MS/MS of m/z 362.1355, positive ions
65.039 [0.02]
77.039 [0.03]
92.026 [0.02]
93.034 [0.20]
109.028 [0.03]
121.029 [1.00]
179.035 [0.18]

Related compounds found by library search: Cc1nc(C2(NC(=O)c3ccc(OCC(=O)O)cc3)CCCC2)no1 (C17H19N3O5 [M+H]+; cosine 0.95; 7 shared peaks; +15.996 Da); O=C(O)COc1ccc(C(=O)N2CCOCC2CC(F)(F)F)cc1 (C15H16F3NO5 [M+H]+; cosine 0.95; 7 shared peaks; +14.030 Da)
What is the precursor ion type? [M+H]+
Neutral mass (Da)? 361.1274
Formulas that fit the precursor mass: C17H19N3O6 (+2.3 ppm), C11H20F4N5O2P (-2.4 ppm), C12H20ClN7O4 (+4.7 ppm), C17H22ClF2NO3 (+7.2 ppm), C14H21ClFN5O3 (-9.6 ppm); 84 CHNOPSFCl formulas within 10 ppm
Top-ranked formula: C17H19N3O6
Which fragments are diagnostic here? 77.039 = phenyl
What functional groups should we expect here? carboxylic acid; amide; imide; urea; benzene ring; piperazine
Top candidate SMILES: CCN1C(=O)C2CN(C(=O)c3ccc(OCC(=O)O)cc3)CCN2C1=O
MS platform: Bruker timsTOF Pro 2
Energy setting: 60 eV
CCS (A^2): 189.3
